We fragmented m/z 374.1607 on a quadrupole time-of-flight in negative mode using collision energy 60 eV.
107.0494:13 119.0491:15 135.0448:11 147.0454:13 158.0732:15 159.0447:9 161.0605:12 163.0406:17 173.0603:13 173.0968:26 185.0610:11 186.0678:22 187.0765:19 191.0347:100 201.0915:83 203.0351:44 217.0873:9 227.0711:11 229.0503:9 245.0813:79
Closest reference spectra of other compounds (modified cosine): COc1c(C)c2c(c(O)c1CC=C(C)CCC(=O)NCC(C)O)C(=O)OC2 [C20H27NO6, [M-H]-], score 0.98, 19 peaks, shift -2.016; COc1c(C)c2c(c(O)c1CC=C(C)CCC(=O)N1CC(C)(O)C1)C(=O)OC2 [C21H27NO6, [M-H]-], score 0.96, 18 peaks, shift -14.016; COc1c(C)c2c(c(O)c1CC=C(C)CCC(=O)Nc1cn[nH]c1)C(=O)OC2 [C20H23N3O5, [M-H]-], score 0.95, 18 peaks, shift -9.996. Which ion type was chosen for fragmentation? [M-H]-. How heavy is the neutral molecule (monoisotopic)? 375.1682. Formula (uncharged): C20H25NO6. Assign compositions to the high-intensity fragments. 245.0813 C14H13O4-; 201.0915 C13H13O2-; 191.0347 C10H7O4-; 187.0765 C12H11O2-; 186.0678 C12H10O2-; 173.0968 C12H13O-; 163.0406 C9H7O3-; 158.0732 C11H10O-. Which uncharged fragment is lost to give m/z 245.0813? C6H11NO2. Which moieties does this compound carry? lactone; amide; phenol; alcohol; methoxy; benzene ring. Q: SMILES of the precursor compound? COc1c(C)c2c(c(O)c1CC=C(C)CCC(=O)N1CC(O)C1)C(=O)OC2.
